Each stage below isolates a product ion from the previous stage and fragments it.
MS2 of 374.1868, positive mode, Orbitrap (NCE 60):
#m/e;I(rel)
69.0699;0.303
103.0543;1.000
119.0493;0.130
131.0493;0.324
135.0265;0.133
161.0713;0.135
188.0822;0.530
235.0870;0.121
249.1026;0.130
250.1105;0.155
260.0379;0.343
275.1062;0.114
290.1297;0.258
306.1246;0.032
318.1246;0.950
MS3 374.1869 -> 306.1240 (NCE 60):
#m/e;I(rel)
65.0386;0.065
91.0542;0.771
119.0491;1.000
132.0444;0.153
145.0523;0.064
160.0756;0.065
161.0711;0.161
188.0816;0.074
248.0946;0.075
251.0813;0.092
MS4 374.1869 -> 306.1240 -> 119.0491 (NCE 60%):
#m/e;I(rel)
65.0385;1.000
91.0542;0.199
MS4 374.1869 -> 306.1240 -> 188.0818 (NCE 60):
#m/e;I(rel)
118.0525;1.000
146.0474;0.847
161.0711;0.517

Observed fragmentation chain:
C23H24N3O2+ -(C5H8)-> C18H16N3O2+ -(C10H9N3O)-> C8H7O+
Note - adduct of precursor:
[M+H]+
What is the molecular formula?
C23H23N3O2
Give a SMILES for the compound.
COc1ccc(-n2nc(-c3ccc4c(c3)CCC(C)(C)O4)cc2CC#N)cc1
